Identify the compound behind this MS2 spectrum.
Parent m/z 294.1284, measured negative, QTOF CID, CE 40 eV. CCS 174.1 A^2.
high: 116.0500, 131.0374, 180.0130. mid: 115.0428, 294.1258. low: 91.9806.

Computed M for [M-H]-: 294.1284 + 1.0073 = 295.1357
The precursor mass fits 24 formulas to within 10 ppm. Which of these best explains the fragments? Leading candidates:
C14H21N3O2S +0.8 ppm, 100%
C9H22ClN7S +3.7 ppm, 60%
C9H16F3N7O -4.0 ppm, 71%
C11H20ClF2N5 -6.3 ppm, 71%
C14H21N3O2S accounts for m/z 91.9806 as CH2NO2S-, something the runner-up C9H16F3N7O cannot do.
Taking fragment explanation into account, C14H21N3O2S ranks highest (+0.8 ppm; RDBE 6).
Annotated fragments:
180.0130 C8H6NO2S-, loss of C6H14N2
116.0500 C8H6N-, loss of C6H14N2O2S
115.0428 C8H5N-, loss of C6H15N2O2S
91.9806 CH2NO2S-, loss of C13H18N2
Substructure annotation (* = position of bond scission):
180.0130 *S(=O)(=O)c1ccc(CC#N)cc1
116.0500 *c1ccc(CC#N)cc1
115.0428 *c1ccc(CC#N)cc1
91.9806 *CNS(*)(=O)=O
Identified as CCC(N)(CC)CNS(=O)(=O)c1ccc(CC#N)cc1 (molecular formula C14H21N3O2S).
